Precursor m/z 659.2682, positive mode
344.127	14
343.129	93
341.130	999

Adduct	[2M+Na]+
Formula	C17H22N2O2S
Precursor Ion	C34H44N4NaO4S2+
Instrument	Bruker timsTOF Pro 2
Collision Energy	40 eV
Ccs	273.0
